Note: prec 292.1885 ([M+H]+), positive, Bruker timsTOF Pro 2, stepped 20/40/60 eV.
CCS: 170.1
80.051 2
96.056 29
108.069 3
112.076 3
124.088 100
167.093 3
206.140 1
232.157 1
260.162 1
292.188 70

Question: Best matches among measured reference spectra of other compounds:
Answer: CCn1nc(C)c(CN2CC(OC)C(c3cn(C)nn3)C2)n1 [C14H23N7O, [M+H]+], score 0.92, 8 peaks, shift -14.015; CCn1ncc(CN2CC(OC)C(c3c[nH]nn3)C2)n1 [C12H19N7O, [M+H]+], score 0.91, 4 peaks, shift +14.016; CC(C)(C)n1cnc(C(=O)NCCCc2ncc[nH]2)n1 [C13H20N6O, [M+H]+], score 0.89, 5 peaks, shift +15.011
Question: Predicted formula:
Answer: C13H21N7O
Question: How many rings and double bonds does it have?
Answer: 7
Question: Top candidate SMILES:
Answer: CCn1nc(C)c(CN2CC(OC)C(c3c[nH]nn3)C2)n1
